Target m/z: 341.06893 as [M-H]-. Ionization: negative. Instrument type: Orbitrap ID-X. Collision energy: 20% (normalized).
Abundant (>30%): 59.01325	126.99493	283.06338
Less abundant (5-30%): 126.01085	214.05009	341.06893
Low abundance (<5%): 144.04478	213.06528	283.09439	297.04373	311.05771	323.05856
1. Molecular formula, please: C18H15ClN2O3
2. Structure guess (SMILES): O=C(COc1ccc(Cl)cc1)NCc1cncc(-c2ccco2)c1
